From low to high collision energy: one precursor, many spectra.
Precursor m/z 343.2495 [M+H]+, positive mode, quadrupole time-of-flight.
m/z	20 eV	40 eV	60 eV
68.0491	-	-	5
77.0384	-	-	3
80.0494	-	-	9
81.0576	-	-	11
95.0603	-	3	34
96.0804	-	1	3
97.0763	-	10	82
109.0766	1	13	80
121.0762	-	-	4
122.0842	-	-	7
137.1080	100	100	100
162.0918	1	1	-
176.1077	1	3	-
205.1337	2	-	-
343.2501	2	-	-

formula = C20H30N4O
smiles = Cn1cc(CNC2CCN(c3cccc(OC)c3)CC2)c(C(C)C)n1
